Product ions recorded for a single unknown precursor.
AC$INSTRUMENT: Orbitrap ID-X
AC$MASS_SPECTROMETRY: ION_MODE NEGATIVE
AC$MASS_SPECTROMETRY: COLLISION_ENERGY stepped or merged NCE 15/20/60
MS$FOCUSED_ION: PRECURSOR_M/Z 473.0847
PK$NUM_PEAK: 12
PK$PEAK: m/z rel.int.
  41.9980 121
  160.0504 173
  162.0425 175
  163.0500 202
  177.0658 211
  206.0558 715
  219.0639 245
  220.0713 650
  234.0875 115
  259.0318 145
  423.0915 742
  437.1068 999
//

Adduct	[M+Cl]-
Neutral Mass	438.1151
Fragments	437.1068 C19H16F3N4O5-; 423.0915 C18H14F3N4O5-; 41.9980 CNO-
Neutral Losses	ClH (hydrogen chloride) to 437.1068
Formula	C19H17F3N4O5
Groups	amide; methoxy; benzene ring; pyridine; pyrimidine; trifluoromethyl
Smiles	COc1c(C)cnc2c1c(=O)n(CC(=O)Nc1ccc(OC(F)(F)F)cc1)c(=O)n2C
